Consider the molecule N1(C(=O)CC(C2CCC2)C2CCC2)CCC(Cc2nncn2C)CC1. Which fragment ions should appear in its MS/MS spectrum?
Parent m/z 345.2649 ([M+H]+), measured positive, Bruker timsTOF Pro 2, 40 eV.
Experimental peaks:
(79.0553 0.03) "C6H7+"|(81.0706 0.14) "C6H9+"|(95.0862 0.02) "C7H11+"|(110.0720 0.02) "C5H8N3+"|(164.1187 0.64) "C9H14N3+"|(181.1453 1.00) "C9H17N4+"
CCS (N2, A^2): 189.4
